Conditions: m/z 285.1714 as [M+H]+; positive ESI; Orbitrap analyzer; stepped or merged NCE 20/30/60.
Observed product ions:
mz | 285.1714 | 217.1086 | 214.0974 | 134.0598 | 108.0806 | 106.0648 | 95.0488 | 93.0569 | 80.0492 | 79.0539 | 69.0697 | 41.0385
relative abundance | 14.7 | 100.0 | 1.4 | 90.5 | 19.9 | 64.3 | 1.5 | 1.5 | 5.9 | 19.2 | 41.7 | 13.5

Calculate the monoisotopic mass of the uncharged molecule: 284.1637
Identify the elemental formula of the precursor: C16H21N4O+
What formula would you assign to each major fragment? 217.1086 C11H13N4O+, 134.0598 C8H8NO+, 106.0648 C7H8N+
What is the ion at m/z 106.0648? C7H8N+
Neutral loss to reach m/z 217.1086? C5H8
Neutral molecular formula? C16H20N4O
Rings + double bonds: 9
Which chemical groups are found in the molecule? amide, pyrazole
SMILES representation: CC(C1CC1)n1cc(NC(=O)c2cc[nH]c2C2CC2)cn1
